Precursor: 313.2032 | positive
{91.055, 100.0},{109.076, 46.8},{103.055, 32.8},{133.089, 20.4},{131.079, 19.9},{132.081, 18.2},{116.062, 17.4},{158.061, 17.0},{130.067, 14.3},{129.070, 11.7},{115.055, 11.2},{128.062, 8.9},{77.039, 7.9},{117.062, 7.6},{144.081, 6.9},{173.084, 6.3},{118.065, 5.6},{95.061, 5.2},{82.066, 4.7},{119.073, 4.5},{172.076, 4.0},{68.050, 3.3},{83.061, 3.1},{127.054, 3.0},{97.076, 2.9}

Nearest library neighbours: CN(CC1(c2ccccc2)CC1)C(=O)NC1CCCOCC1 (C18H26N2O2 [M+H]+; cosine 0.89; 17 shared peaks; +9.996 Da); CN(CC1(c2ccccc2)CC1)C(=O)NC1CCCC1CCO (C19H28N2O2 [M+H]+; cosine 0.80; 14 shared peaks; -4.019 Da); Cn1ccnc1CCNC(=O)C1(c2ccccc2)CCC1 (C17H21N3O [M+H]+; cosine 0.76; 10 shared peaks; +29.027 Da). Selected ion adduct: [M+H]+. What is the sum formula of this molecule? C18H24N4O. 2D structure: CN(CC1(c2ccccc2)CC1)C(=O)NCCc1ccnn1C. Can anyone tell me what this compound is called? 3-methyl-1-[2-(1-methyl-1H-pyrazol-5-yl)ethyl]-3-[(1-phenylcyclopropyl)methyl]urea. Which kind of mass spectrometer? Bruker timsTOF Pro 2. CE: 60 eV. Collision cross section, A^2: 169.1.
